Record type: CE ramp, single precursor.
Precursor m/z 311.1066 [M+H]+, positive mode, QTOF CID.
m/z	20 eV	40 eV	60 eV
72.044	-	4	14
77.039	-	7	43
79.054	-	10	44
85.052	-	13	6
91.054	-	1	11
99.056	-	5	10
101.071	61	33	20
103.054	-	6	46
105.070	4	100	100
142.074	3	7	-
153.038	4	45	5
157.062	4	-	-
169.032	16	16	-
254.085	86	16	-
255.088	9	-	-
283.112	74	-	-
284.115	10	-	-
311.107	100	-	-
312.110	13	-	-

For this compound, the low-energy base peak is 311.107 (C14H19N2O4S+) and the high-energy base peak is 105.070 (C8H9+).
Question: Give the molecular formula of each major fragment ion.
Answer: 283.112 C13H19N2O3S+, 254.085 C12H16NO3S+, 169.032 C8H9O2S+, 153.038 C8H9OS+, 105.070 C8H9+, 103.054 C8H7+, 101.071 C4H9N2O+, 99.056 C4H7N2O+
Question: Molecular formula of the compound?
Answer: C14H18N2O4S
Question: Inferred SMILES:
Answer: C1CN(C(=O)CS(=O)(=O)c2ccc(C)c(C)c2)CC(=O)N1
